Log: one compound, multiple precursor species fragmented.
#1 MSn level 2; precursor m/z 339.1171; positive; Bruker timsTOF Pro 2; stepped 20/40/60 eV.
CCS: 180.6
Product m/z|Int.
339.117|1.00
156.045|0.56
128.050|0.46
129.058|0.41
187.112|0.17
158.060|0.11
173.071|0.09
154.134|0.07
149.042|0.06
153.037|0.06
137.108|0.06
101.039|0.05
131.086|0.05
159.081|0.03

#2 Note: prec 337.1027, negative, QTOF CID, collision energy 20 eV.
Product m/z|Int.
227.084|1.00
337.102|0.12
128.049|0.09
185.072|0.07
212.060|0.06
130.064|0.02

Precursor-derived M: 338.1098 from 339.1171 as [M+H]+; 338.1100 from 337.1027 as [M-H]-.
{"formula": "C19H18N2O2S", "fragments": "from the [M+H]+ precursor, 173.071 C10H9N2O+; 158.060 C10H8NO+; 156.045 C10H6NO+; 129.058 C9H7N+; 128.050 C9H6N+", "smiles": "CC1(CNC(=O)c2cnc3ccccc3c2)OCCc2sccc21"}
